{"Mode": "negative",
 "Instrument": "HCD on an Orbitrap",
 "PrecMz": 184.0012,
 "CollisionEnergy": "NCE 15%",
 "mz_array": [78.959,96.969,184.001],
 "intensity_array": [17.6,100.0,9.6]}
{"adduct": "[M-H]-", "formula": "C3H8NO6P", "diagnostic_ions": "96.969 = dihydrogen phosphate, 78.959 = metaphosphate", "class": "Carboxylic acids and derivatives / Amino acids, peptides, and analogues", "np_class": "Amino acids and Peptides / Small peptides", "name": "dl-O-Phosphoserine", "smiles": "NC(COP(=O)(O)O)C(=O)O", "reported_from": "Escherichia coli, Homo sapiens, Caenorhabditis elegans, Arabidopsis thaliana"}
